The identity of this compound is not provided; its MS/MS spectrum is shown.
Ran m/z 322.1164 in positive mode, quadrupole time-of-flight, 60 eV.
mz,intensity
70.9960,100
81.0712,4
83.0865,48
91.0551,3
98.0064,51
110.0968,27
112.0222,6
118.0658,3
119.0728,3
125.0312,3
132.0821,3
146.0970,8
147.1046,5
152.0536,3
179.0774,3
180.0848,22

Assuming [M+H]+, what neutral mass results? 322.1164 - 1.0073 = 321.1091 Da.
There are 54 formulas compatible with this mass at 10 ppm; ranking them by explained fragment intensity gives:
C11H20FN5OS2 -0.6 ppm, 100%
C13H21ClFN3OS +4.2 ppm, 100%
C10H19N5O5S -4.9 ppm, 100%
C11H17F2N5O2S +6.3 ppm, 100%
C14H19N5S2 +2.9 ppm, 99%
Rather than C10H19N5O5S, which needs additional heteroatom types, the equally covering C14H19N5S2 is selected (+2.9 ppm, RDBE 8).
Fragments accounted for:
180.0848 C10H14NS+, loss of C4H6N4S
179.0774 C10H13NS+, loss of C4H7N4S
112.0222 C5H6NS+, loss of C9H14N4S
98.0064 C4H4NS+, loss of C10H16N4S
83.0865 C6H11+, loss of C8H9N5S2
81.0712 C6H9+, loss of C8H11N5S2
Substructure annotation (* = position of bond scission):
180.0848 *Cc1csc(C2CCCCC2)n1
179.0774 *Cc1csc(C2CCCCC2)n1
98.0064 *Cc1csc(*)n1
83.0865 *C1CCCCC1
Result: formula C14H19N5S2, SMILES Nc1cc(N)nc(SCc2csc(C3CCCCC3)n2)n1
